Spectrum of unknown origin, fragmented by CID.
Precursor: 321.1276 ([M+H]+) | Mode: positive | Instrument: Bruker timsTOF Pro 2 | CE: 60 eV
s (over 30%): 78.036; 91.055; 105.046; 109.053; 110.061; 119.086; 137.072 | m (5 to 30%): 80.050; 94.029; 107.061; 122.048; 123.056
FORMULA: C16H20N2O3S
GROUPS: methoxy, sulfonamide, benzene ring, pyridine
SMILES: COc1cc(CNS(=O)(=O)Cc2ccc(C)c(C)c2)ccn1
